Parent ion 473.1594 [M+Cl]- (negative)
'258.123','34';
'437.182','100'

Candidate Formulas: C11H26F4N10O2S (+0.7 ppm), C23H26N4O5 (-0.7 ppm), C17H32Cl2N6O3 (-3.0 ppm); 86 CHNOPSFCl formulas within 5 ppm
Formula: C23H26N4O5
Rdbe: 13
Name: 3-(4-{[(3,5-DIMETHOXYPHENYL)CARBAMOYL]METHYL}-3-OXO-3,4-DIHYDROQUINOXALIN-2-YL)-N-ETHYLPROPANAMIDE
Smiles: CCNC(=O)CCc1nc2ccccc2n(CC(=O)Nc2cc(OC)cc(OC)c2)c1=O
Instrument: Orbitrap ID-X
Collision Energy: NCE 20%
